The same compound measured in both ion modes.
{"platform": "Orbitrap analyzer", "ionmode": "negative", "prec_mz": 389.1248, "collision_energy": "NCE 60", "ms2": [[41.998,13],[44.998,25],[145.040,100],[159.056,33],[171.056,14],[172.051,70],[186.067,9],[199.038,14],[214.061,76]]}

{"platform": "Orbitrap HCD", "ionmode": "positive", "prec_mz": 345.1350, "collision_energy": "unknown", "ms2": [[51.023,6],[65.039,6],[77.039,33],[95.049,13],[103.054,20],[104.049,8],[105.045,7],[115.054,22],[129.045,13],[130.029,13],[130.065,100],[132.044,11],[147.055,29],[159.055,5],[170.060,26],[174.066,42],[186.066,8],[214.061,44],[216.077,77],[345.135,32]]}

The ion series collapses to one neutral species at 344.1266 from 389.1248 as [M+HCOO]-, 344.1277 from 345.1350 as [M+H]+.
- Molecular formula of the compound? C20H16N4O2
- Main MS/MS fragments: from the [M+H]+ precursor, 216.077 C11H10N3O2+, 214.061 C11H8N3O2+, 174.066 C9H8N3O+, 130.065 C9H8N+, 77.039 C6H5+
- Structure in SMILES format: O=C1NCc2nc3ccccc3c(=O)n2C1Cc1c[nH]c2ccccc12
